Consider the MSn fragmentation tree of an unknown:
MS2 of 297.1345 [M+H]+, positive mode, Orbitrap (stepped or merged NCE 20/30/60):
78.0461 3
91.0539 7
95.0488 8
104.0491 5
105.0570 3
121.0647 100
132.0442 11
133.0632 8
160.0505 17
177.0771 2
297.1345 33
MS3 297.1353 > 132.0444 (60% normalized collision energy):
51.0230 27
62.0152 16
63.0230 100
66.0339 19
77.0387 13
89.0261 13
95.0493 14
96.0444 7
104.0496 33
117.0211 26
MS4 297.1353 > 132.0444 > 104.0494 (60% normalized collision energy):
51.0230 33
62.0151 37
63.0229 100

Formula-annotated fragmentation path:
C16H17N4O2+ -(C8H11N3O)-> C8H6NO+ -(CO)-> C7H6N+
{"formula": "C16H16N4O2", "class": "Organoheterocyclic compounds > Benzotriazoles", "smiles": "c1cc(CNC(=O)c2ccc3c(c2)nnn3C)ccc1OC", "name": "N-[(4-METHOXYPHENYL)METHYL]-1-METHYL-1H-1,2,3-BENZOTRIAZOLE-5-CARBOXAMIDE"}
